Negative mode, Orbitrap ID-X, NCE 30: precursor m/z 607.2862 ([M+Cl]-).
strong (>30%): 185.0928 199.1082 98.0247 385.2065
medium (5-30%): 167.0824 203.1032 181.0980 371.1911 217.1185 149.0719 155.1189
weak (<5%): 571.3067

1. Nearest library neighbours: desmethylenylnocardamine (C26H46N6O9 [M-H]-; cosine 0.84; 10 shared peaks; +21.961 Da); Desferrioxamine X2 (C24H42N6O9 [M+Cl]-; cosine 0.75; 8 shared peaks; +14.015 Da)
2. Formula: C25H44N6O9
3. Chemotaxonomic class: Phenylpropanoids and polyketides > Macrolactams
4. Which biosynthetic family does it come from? Amino acids and Peptides > Oligopeptides
5. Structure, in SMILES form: O=C1CCC(=O)N(O)CCCCCNC(=O)CCC(=O)N(O)CCCCNC(=O)CCC(=O)N(O)CCCCN1
6. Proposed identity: Desferrioxamine X1
